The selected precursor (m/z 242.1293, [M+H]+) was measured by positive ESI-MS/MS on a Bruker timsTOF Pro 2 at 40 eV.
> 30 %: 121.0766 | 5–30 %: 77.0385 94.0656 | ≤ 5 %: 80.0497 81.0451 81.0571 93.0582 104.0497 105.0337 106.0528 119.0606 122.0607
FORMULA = C14H15N3O
SMILES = O=C(NC1CCCc2cn[nH]c21)c1ccccc1
